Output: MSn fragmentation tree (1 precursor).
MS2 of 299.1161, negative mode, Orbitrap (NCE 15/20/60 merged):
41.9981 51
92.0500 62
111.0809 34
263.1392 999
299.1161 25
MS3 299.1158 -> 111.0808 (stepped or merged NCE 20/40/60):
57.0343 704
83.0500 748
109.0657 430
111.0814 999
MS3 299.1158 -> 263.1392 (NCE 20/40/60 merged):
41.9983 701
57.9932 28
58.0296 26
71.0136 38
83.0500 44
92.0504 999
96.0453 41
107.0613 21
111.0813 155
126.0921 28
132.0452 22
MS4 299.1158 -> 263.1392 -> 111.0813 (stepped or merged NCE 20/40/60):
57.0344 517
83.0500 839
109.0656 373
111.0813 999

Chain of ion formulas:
C14H20ClN2O3- -(C7H9ClN2O2)-> C7H11O-
C14H20ClN2O3- -(ClH)-> C14H19N2O3- -(C7H8N2O2)-> C7H11O-
Question: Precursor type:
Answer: [M+Cl]-
Question: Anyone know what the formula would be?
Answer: C14H20N2O3
Question: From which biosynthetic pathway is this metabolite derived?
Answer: Amino acids and Peptides / Small peptides
Question: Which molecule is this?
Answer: Vorinostat
Question: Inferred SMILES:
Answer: O=C(CCCCCCC(=O)Nc1ccccc1)NO
Question: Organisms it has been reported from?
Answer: Humicola fuscoatra
